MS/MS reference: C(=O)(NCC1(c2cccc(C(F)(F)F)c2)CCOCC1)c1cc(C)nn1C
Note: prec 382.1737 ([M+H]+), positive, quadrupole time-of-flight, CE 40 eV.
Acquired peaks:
81.046 : 4 | 96.069 : 14 | 97.077 : 16 | 123.056 : 100 | 140.082 : 3 | 153.090 : 3 | 159.042 : 8 | 185.058 : 3 | 213.089 : 3 | 342.162 : 4 | 382.175 : 32
